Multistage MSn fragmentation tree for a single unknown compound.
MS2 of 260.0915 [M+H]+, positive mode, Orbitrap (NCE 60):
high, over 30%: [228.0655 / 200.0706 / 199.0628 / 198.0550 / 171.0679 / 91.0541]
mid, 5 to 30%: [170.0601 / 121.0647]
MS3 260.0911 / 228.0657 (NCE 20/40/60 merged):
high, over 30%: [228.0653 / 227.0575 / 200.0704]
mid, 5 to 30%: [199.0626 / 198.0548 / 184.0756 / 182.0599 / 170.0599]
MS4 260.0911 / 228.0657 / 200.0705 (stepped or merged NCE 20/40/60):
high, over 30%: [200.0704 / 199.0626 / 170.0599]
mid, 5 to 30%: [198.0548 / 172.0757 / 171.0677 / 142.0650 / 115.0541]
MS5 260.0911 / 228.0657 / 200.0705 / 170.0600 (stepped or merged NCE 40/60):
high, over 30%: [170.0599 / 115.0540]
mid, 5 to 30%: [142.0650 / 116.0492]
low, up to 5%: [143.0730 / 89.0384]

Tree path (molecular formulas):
C14H14NO4+, minus CH4O gives C13H10NO3+, minus CO gives C12H10NO2+, minus CH2O gives C11H8NO+
State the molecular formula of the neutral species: C14H13NO4. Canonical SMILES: COc1ccc(C)cc1-n1cc(C(=O)O)ccc1=O.
